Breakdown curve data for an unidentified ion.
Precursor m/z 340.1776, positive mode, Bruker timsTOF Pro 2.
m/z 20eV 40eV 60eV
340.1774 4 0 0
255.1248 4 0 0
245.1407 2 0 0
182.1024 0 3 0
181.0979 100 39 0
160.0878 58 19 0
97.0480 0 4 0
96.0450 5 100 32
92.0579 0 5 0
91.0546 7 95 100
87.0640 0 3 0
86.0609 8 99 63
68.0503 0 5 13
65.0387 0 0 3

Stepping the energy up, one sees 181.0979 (C9H13N2O2+) lose its lead to 91.0546 (C7H7+).
{"adduct": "[M+H]+", "fragments": "181.0979 C9H13N2O2+; 160.0878 C9H10N3+; 96.0450 C5H6NO+; 91.0546 C7H7+; 86.0609 C4H8NO+; 68.0503 C4H6N+", "formula": "C18H21N5O2", "name": "3-(1-benzyl-1H-1,2,4-triazol-5-yl)-4-[(5-methyl-1,2-oxazol-4-yl)methyl]morpholine", "smiles": "Cc1oncc1CN1CCOCC1c1ncnn1Cc1ccccc1"}
